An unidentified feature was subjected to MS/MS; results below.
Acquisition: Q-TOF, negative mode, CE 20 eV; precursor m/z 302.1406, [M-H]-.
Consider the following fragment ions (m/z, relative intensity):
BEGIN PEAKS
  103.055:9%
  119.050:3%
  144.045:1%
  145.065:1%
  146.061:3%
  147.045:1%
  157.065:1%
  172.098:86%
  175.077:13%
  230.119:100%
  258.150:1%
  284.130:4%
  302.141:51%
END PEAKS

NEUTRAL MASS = 303.1471
PRECURSOR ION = C17H20NO4-
FRAGMENTS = 230.119 C14H16NO2-; 172.098 C8H14NO3-; 103.055 C8H7-
FORMULA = C17H21NO4
RDBE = 8
GROUPS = carboxylic acid; amide; benzene ring
SMILES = c1cccc2c1CC2C(=O)N(CCC(=O)O)CC1CCCO1
